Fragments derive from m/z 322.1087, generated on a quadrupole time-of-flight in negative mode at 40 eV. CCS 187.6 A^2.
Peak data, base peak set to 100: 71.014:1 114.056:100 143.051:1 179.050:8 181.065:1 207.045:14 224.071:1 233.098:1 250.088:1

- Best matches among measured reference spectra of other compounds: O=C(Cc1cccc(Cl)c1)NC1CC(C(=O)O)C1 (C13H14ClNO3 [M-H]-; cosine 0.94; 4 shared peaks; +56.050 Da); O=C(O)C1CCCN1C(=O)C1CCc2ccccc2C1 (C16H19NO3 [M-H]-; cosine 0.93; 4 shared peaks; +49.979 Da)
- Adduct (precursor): [M-H]-
- Empirical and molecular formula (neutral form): C19H17NO4
- Label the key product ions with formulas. 207.045 C14H7O2-, 179.050 C13H7O-, 114.056 C5H8NO2-
- Identify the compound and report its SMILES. O=C(Cc1cc2c(ccc3ccccc32)o1)NC1CC(C(=O)O)C1
